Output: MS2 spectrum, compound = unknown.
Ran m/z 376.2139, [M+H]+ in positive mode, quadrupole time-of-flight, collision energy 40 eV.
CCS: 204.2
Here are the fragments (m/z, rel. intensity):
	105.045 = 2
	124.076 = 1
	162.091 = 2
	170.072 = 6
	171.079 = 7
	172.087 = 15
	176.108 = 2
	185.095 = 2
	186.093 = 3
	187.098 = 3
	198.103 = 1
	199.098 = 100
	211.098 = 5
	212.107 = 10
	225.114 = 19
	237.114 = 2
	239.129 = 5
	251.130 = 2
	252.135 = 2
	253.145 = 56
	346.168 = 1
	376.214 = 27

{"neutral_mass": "375.2059", "precursor_ion": "C22H26N5O+", "formula": "C22H25N5O", "groups": "methoxy, aniline nitrogen, benzene ring, pyridine, piperidine, pyrimidine", "smiles": "COc1cccc(NC2CCN(c3cc(C)nc(-c4cccnc4)n3)CC2)c1"}
